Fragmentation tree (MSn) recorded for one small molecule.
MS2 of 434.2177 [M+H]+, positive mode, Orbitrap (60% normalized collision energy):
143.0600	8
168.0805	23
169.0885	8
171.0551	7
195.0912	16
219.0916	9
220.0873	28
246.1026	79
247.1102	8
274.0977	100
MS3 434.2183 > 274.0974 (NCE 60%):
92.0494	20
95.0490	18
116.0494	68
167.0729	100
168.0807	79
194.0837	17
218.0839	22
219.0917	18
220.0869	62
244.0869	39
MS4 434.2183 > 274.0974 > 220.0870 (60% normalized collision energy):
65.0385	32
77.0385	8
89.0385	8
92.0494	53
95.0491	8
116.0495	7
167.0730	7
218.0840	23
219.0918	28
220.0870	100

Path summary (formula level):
C24H28N5O3+ -(C7H16N2O2)-> C17H12N3O+
Formula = C24H27N5O3
Smiles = c1cccc(N(c2ccccc2)c2ncc(C(=O)NCCCCCCC(=O)NO)cn2)c1
